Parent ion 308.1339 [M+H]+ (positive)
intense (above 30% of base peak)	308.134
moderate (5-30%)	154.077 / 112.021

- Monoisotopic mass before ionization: 307.1267
- What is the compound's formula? C14H18FN5S
- Structural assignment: Cc1nc(CN2CCN(c3ncnc(C)c3F)CC2)cs1
- MS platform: Orbitrap ID-X
- Collision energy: NCE 20
